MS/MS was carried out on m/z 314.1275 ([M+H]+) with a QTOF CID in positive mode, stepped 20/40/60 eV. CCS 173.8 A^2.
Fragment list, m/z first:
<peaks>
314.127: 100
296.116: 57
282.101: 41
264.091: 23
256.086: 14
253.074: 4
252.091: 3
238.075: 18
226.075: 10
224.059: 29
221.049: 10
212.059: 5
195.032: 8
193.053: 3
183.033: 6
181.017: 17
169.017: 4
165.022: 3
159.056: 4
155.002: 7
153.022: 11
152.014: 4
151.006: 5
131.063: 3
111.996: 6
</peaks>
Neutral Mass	313.1193
Formula	C14H20ClN3O3
Rdbe	6
Smiles	COC1CC(CO)N(c2ncc(C(=O)N(C)C)cc2Cl)C1
